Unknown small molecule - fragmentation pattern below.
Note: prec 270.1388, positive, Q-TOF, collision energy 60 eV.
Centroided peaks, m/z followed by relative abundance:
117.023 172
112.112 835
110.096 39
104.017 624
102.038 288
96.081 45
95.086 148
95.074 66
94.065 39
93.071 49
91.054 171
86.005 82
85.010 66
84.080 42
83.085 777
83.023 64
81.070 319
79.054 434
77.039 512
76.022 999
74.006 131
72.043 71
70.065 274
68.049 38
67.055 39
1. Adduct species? [M+H]+
2. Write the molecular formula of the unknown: C11H19N5OS
3. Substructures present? amide, thioether
4. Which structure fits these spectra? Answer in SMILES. CN(C(=O)CSc1nnnn1C)C1CCCCC1
